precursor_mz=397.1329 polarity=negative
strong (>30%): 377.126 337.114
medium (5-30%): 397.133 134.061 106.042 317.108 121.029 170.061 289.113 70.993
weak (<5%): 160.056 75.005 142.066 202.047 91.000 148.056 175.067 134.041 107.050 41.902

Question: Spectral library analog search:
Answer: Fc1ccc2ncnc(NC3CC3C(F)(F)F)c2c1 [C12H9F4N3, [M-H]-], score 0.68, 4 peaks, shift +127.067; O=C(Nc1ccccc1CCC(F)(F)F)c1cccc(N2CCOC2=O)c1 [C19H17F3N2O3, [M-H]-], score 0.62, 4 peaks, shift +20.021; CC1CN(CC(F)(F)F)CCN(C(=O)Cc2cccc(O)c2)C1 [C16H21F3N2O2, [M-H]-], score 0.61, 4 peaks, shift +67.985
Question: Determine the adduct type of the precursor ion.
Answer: [M-H]-
Question: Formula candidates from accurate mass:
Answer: C13H24F5N2O4P (+2.0 ppm), C11H24FN8O3PS (-3.0 ppm), C14H26F4O6S (+3.9 ppm), C20H19F5N2O (-4.0 ppm), C14H27ClF4N2O2S (-4.1 ppm); 72 CHNOPSFCl formulas within 5 ppm
Question: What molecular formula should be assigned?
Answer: C20H19F5N2O
Question: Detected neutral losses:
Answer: FH (hydrogen fluoride) to 377.126
Question: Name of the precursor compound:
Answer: Idalopirdine
Question: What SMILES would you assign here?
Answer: Fc1ccc2c(CCNCc3cccc(OCC(F)(F)C(F)F)c3)c[nH]c2c1
Question: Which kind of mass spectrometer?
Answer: Orbitrap ID-X
Question: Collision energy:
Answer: merged NCE 20/30/60
